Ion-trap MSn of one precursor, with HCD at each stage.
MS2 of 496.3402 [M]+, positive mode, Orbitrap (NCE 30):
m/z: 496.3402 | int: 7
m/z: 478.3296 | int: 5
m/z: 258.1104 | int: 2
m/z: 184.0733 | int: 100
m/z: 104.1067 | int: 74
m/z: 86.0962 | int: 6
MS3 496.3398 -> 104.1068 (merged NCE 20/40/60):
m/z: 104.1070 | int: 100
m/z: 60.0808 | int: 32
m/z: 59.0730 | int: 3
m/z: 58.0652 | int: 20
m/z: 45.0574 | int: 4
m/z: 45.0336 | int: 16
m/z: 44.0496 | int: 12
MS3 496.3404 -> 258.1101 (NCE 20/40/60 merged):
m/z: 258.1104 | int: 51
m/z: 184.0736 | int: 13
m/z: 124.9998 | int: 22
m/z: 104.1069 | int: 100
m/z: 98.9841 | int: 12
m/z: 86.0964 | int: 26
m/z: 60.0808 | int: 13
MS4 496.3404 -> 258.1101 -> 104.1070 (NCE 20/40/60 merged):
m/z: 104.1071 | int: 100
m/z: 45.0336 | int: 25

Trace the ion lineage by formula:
C24H51NO7P+ -(C19H37O6P)-> C5H14NO+
C24H51NO7P+ -(C16H30O)-> C8H21NO6P+ -(C3H7O5P)-> C5H14NO+
Elemental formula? C24H51NO7P+. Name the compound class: Glycerophospholipids / Glycerophosphocholines. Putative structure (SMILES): CCCCCCCCCCCCCCCC(=O)OCC(O)COP(=O)(O)OCC[N+](C)(C)C. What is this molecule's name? 1-Palmitoyl-sn-glycero-3-phosphocholine.
